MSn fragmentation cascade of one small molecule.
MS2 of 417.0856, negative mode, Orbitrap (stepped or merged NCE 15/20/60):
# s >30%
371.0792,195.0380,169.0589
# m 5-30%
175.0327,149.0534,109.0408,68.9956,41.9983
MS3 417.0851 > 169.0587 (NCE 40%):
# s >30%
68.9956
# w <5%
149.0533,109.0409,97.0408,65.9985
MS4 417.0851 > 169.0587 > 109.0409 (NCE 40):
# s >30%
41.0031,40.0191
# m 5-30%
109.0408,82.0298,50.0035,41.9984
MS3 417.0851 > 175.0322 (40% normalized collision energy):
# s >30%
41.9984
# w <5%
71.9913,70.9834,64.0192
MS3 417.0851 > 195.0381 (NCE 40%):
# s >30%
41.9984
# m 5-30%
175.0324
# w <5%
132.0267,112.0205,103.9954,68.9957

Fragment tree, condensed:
C16H16F3N4O4S- -(C10H11FN2O2S)-> C6H5F2N2O2-
Q: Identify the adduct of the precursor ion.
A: [M+HCOO]-
Q: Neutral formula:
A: C15H15F3N4O2S
Q: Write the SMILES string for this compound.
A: CC(NC(=O)Nc1csnc1-c1ccccc1)C(=O)NCC(F)(F)F
